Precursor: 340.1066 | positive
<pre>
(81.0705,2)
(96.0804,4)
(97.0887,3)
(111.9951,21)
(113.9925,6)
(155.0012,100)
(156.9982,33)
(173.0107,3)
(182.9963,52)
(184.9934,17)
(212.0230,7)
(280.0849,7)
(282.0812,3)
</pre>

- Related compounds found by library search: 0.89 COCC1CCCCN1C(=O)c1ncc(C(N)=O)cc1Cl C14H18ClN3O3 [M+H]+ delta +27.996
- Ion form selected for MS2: [M+H]+
- Monoisotopic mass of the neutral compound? 339.0986
- Composition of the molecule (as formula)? C15H18ClN3O4
- Main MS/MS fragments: 280.0849 C13H15ClN3O2+; 212.0230 C8H7ClN3O2+; 182.9963 C7H4ClN2O2+; 155.0012 C6H4ClN2O+; 111.9951 C5H3ClN+
- What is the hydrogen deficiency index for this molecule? 8
- Which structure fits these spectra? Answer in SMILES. COC(=O)C1CCN(C(=O)c2ncc(C(N)=O)cc2Cl)CC1C
- Compound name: methyl 1-(5-carbamoyl-3-chloropyridine-2-carbonyl)-3-methylpiperidine-4-carboxylate
- Instrument: Bruker timsTOF Pro 2
- Energy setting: 40 eV
- Collision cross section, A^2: 175.7
